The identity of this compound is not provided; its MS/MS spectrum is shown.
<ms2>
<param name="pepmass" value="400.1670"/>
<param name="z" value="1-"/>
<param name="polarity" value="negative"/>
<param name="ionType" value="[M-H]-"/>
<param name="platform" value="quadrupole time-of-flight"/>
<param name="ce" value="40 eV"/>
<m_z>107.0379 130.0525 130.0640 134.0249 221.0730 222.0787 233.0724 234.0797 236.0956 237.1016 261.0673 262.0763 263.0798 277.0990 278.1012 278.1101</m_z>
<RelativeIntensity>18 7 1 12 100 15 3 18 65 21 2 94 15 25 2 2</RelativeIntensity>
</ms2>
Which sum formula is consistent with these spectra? C24H23N3O3
Proposed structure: c1(Cc2nc3ccccc3n2CC(=O)Nc2ccccc2OC)ccc(OC)cc1
Best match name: N-(2-methoxyphenyl)-2-{2-[(4-methoxyphenyl)methyl]-1H-1,3-benzodiazol-1-yl}acetamide
